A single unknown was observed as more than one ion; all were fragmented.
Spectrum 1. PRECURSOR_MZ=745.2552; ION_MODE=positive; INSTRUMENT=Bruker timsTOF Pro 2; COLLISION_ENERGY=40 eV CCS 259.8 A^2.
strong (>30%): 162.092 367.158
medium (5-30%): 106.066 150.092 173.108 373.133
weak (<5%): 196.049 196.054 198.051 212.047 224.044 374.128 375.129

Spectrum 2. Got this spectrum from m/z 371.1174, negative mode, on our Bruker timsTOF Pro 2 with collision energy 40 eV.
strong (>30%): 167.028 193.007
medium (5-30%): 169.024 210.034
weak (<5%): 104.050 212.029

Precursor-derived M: 372.1240 from 745.2552 as [2M+H]+, 372.1247 from 371.1174 as [M-H]-.
FORMULA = C20H21ClN2O3
FRAGMENTS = from the [M-H]- precursor, 210.034 C10H9ClNO2-; 193.007 C10H6ClO2-; 167.028 C9H8ClO-
SMILES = CCNC(=O)c1ccc(CNC(=O)Cc2cc(Cl)cc3c2OCC3)cc1
